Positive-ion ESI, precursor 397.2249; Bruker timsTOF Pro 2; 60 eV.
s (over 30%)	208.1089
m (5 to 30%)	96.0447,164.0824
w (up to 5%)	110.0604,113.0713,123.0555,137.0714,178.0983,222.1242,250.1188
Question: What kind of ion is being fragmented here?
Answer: [M+H]+
Question: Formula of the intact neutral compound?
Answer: C22H28N4O3
Question: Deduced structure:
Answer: Cc1nc(N2CCOCC2)[nH]c(=O)c1CCC(=O)N1Cc2ccccc2CC1C
